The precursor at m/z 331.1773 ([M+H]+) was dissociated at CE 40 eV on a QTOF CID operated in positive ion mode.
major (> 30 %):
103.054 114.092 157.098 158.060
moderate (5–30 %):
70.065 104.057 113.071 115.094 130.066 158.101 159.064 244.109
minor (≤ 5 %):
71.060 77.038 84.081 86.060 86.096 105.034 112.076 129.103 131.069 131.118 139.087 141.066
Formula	C17H22N4O3
Groups	tertiary amine; urea; benzene ring; morpholine
Smiles	O=C(NCCN1CCOCC1)NCc1coc(-c2ccccc2)n1
